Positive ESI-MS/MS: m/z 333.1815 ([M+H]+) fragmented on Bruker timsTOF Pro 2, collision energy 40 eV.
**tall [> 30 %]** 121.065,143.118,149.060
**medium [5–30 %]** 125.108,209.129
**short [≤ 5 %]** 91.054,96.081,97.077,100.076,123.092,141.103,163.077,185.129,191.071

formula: C18H24N2O4
smiles: COc1ccc2c(c1)OCC2CC(=O)N1CCN2CC(O)CC2C1
